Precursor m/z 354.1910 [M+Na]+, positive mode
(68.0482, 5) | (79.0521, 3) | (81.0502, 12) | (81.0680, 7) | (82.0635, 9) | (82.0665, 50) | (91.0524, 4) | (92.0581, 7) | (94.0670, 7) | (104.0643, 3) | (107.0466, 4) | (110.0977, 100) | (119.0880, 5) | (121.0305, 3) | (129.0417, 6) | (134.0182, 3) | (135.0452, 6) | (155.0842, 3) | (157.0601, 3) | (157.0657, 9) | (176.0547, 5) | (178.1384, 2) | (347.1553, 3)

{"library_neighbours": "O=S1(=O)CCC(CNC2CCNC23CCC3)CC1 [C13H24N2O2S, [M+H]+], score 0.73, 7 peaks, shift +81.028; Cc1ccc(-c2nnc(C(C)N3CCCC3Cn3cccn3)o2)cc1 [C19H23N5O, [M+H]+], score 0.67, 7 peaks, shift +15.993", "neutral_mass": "331.2008", "formula": "C17H25N5O2", "fragments": "110.0977 C7H12N+; 82.0665 C5H8N+; 82.0635 C3H9NNa+", "smiles": "c1cnn(CC2CCCCN2Cc2noc(C3CCOCC3)n2)c1", "instrument": "Bruker timsTOF Pro 2", "collision_energy": "60 eV", "ccs": "175.6"}
